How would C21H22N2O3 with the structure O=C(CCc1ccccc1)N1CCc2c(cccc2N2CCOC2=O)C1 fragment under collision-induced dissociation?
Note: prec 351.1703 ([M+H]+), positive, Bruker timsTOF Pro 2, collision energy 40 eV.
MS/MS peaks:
s (> 30 %)	105.0702 [C8H9+]; 158.0969 [C11H12N+]; 190.0871 [C11H12NO2+]; 202.0871 [C12H12NO2+]; 219.1138 [C12H15N2O2+]
m (5–30 %)	91.0545 [C7H7+]; 115.0546 [C9H7+]; 117.0661; 118.0656 [C8H8N+]; 130.0658 [C9H8N+]; 143.0734 [C10H9N+]; 146.0968 [C10H12N+]; 174.0920 [C11H12NO+]; 217.0976 [C12H13N2O2+]
w (≤ 5 %)	116.0622 [C9H8+]; 156.0811 [C11H10N+]
CCS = 182.2
